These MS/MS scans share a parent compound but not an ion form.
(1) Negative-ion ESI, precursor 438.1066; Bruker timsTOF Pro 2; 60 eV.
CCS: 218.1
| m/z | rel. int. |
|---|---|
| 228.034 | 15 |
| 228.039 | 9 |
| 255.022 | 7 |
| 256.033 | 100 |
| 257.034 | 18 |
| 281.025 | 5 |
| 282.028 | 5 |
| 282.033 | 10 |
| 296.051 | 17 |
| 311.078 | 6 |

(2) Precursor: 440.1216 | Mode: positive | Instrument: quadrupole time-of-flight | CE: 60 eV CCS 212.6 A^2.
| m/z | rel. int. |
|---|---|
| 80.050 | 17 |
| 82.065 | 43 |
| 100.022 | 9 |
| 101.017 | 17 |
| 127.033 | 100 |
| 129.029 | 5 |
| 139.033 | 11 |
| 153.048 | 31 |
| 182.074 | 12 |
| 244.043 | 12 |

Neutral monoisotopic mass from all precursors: 439.1139 from 438.1066 as [M-H]-, 439.1143 from 440.1216 as [M+H]+.
formula	C21H21N5O2S2
fragments	from the [M+H]+ precursor, 153.048 C7H9N2S+; 127.033 C5H7N2S+; 101.017 C3H5N2S+; 82.065 C5H8N+; 80.050 C5H6N+
smiles	c1cc(OC)ccc1-c1cc2nc(CN3CCN(c4nccs4)CC3)[nH]c(=O)c2s1
